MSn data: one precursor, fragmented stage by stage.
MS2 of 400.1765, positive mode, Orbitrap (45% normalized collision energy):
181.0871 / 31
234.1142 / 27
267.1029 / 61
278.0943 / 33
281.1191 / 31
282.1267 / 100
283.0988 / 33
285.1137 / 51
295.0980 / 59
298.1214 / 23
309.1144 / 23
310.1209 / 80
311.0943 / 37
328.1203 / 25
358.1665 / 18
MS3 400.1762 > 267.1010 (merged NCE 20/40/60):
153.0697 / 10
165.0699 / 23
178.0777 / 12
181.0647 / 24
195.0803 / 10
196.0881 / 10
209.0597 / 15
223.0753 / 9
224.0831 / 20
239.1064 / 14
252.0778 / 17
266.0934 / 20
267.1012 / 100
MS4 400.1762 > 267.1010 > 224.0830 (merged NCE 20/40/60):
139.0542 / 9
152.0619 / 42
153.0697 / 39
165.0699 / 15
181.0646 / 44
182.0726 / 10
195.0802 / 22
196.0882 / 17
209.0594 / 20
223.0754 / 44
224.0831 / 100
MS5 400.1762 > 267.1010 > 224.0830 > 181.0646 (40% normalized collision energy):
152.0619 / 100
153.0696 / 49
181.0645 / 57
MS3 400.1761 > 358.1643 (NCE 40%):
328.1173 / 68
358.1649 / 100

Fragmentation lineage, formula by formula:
C22H26NO6+ -(C5H11NO3)-> C17H15O3+ -(C2H3O)-> C15H12O2+ -(C2H3O)-> C13H9O+
C22H26NO6+ -(C2H2O)-> C20H24NO5+
State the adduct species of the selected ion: [M+H]+. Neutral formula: C22H25NO6. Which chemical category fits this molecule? Hydrocarbon derivatives > Tropones. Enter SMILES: COc1cc2c(c(OC)c1OC)-c1ccc(OC)c(=O)cc1C(NC(C)=O)CC2. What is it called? colchicine. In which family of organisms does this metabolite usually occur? Colchicaceae.
